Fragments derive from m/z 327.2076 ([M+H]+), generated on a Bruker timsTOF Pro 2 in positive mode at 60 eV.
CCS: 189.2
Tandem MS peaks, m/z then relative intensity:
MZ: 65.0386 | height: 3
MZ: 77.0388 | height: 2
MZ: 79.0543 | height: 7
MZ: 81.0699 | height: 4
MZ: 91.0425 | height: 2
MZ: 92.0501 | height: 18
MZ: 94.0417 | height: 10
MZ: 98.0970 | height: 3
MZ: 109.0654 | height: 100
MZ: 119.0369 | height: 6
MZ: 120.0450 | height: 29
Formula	C20H26N2O2
Smiles	c1cc(NCc2ccc(CC)o2)ccc1C(=O)N1CCCCC1C
